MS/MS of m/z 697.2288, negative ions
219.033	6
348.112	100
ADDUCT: [2M-H]-
NEUTRAL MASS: 349.1193
FORMULA: C17H20ClN3O3
PRECURSOR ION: C34H39Cl2N6O6-
FRAGMENTS: 348.112 C17H19ClN3O3-, 219.033 C11H8ClN2O-
SMILES: O=C(O)C1CCN(C(=O)NCCc2c[nH]c3c(Cl)cccc23)CC1
INSTRUMENT: Bruker timsTOF Pro 2
COLLISION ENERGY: 20 eV
CCS: 255.3
